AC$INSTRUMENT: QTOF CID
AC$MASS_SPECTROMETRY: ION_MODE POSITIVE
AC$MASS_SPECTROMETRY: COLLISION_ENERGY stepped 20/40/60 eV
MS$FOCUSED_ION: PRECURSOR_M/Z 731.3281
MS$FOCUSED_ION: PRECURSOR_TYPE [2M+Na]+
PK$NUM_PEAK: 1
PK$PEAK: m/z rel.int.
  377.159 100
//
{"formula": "C19H22N4O3"}
